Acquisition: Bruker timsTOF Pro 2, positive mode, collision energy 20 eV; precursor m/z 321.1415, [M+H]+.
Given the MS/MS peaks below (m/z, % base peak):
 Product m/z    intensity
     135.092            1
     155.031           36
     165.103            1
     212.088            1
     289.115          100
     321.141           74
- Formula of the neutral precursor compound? C17H18F2N2O2
- Best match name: 2,5-difluoro-N-(2-methoxyethyl)-4-methyl-N-[(pyridin-2-yl)methyl]benzamide
- Elucidated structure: COCCN(Cc1ccccn1)C(=O)c1cc(F)c(C)cc1F
